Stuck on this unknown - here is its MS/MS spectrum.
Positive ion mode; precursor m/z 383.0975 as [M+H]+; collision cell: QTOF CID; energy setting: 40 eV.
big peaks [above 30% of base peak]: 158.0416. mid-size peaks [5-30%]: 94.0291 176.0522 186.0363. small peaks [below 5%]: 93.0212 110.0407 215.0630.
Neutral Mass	382.0896
Formula	C18H17ClF2N2O3
Smiles	O=C(c1cccc(OCC(F)F)n1)N1CCC(Oc2ccccc2Cl)C1
